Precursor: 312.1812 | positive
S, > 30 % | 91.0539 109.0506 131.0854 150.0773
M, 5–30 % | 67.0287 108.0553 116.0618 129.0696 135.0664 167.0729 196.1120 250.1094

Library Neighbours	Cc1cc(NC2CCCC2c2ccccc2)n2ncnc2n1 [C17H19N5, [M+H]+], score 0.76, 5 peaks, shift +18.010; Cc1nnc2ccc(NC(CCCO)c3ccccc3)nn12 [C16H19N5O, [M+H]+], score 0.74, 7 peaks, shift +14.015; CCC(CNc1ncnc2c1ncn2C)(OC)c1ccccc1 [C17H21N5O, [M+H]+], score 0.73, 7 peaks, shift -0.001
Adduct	[M+H]+
Candidate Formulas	C9H25N7O3S (-0.1 ppm), C17H21N5O (-2.2 ppm), C14H27F2NO2S (+2.8 ppm), C11H26ClN5O3 (+4.8 ppm); 10 CHNOPSFCl formulas within 5 ppm
Formula	C17H21N5O
Groups	methoxy; benzene ring; pyrimidine
Smiles	CCC(CNc1cc(C)nc2ncnn12)(OC)c1ccccc1
Instrument	Orbitrap ID-X
Collision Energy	60% (normalized)
